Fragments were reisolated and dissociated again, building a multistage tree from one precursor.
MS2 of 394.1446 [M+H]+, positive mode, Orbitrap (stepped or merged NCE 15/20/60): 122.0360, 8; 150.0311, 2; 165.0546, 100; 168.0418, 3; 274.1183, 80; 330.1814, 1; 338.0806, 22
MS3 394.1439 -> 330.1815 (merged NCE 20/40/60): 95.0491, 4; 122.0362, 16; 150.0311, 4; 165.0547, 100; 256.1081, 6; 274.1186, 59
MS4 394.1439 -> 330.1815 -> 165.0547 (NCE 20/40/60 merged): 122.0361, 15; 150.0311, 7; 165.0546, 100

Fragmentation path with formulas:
C18H24N3O5S+ -(O2S)-> C18H24N3O3+ -(C9H15N3)-> C9H9O3+
Question: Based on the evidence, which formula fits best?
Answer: C18H23N3O5S
Question: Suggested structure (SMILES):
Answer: COc1cccc(C(=O)Nc2c3c(nn2C(C)(C)C)CS(=O)(=O)C3)c1OC
